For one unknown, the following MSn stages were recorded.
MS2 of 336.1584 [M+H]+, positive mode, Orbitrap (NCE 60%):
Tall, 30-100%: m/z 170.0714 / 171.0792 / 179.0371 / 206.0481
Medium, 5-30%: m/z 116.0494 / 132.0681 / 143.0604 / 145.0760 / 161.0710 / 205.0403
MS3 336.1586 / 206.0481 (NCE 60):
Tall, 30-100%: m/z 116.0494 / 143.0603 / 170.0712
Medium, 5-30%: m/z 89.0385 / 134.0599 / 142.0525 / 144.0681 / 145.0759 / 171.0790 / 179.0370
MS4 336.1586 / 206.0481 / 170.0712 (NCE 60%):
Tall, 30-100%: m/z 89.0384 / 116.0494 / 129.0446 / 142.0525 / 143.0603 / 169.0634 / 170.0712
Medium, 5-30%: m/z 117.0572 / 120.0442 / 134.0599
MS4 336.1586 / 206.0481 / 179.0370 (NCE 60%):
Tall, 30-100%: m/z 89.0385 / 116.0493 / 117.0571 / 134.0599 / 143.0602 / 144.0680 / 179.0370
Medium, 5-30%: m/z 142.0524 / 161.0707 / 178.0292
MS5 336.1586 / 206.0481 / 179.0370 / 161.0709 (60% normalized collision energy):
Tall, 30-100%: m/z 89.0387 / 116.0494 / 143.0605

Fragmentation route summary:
C16H23ClN5O+, minus C6H14N2O gives C10H9ClN3+, minus ClH gives C10H8N3+
C16H23ClN5O+, minus C6H14N2O gives C10H9ClN3+, minus CHN gives C9H8ClN2+
1. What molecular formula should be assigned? C16H22ClN5O
2. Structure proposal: Cc1ccc(CNC(=O)NCC(C)(C)C)c(-n2cc(Cl)cn2)n1
